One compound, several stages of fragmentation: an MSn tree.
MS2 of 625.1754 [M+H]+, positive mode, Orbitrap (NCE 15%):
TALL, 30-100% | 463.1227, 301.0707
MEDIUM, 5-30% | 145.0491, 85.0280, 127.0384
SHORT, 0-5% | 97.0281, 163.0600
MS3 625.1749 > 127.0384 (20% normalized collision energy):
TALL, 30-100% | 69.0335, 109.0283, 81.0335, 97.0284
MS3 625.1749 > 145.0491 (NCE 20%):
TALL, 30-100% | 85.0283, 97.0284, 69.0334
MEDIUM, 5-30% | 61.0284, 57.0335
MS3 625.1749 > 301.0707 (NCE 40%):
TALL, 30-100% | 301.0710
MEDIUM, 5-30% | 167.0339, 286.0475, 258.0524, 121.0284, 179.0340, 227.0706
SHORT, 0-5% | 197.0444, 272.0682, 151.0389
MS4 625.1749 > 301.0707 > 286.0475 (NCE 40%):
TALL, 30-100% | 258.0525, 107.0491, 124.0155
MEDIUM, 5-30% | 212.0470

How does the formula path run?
C28H33O16+ -(C22H26O13)-> C6H7O3+
C28H33O16+ -(C22H24O12)-> C6H9O4+
C28H33O16+ -(C12H20O10)-> C16H13O6+ -(CH3)-> C15H10O6+
FORMULA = C28H32O16
NP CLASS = Shikimates and Phenylpropanoids / Flavonoids
NAME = Complanatuside
SMILES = O(c1c(-c2ccc(OC3OC(CO)C(O)C(O)C3O)cc2)oc2cc(OC)cc(O)c2c1=O)C1OC(CO)C(O)C(O)C1O
